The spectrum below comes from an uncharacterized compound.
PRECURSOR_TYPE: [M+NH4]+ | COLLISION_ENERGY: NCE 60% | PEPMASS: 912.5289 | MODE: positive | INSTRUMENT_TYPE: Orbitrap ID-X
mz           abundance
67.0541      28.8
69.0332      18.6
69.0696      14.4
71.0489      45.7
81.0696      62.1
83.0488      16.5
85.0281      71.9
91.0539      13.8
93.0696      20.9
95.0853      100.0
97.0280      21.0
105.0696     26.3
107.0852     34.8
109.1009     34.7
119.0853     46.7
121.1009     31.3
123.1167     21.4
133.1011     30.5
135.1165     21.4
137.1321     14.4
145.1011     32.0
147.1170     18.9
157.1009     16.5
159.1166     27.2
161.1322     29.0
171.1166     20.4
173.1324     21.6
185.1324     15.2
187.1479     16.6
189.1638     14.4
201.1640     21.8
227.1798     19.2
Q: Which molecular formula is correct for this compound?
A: C47H74O16
Q: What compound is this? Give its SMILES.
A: CC1OC(OC2C(O)C(C(=O)O)OC(OC3CCC4(C)C(CCC5(C)C4C=CC4=C6CC(C)(C)CC(O)C6(C)CCC45C)C3(C)C)C2OC2OCC(O)C(O)C2O)C(O)C(O)C1O
